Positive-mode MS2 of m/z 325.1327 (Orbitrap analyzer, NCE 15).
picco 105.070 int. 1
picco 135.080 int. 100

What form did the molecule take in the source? [M+H]+. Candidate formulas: C14H20N4O3S (-0.6 ppm), C14H26ClO4P (-0.9 ppm), C12H14F2N8O (-1.4 ppm), C15H26Cl2O3 (-1.5 ppm), C15H13FN8 (+2.2 ppm); 23 CHNOPSFCl formulas within 5 ppm. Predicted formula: C14H20N4O3S. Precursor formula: C14H21N4O3S+. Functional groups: sulfone; methoxy; benzene ring. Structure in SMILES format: COc1ccc(C)cc1Cn1nnc(C(C)(C)S(C)(=O)=O)n1.
